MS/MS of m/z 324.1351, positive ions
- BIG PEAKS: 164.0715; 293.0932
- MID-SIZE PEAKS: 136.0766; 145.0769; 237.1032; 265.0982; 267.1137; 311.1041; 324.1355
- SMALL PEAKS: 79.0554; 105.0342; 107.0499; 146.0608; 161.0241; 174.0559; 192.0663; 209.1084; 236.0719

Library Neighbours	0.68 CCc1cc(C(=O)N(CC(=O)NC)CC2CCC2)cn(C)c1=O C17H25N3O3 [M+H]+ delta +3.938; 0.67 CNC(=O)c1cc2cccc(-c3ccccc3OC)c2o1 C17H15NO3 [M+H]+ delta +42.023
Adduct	[M+H]+
Candidate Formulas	C15H24ClF2NS (-2.4 ppm), C18H17N3O3 (+2.6 ppm), C11H22N3O6P (+9.9 ppm); 43 CHNOPSFCl formulas within 10 ppm
Formula	C18H17N3O3
Rdbe	12
Smiles	CNC(=O)c1cccc(OCc2nc(-c3cccc(C)c3)no2)c1
Instrument	Bruker timsTOF Pro 2
Collision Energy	20 eV
Ccs	174.1
